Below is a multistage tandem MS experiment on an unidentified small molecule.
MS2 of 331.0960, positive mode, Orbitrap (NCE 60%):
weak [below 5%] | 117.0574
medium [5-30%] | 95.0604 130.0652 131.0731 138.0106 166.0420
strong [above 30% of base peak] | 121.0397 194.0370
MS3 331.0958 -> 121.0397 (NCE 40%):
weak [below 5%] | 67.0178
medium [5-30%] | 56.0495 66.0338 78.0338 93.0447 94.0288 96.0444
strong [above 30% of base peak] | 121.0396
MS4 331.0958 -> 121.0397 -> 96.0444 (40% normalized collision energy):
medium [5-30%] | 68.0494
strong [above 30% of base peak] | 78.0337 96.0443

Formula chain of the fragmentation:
C16H16ClN4O2+ -(C10H11ClN2O)-> C6H5N2O+
- State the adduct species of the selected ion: [M+H]+
- Which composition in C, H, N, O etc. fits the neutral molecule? C16H15ClN4O2
- Predicted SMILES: O=C(Nc1cccnc1)NC1CC(=O)N(c2ccc(Cl)cc2)C1
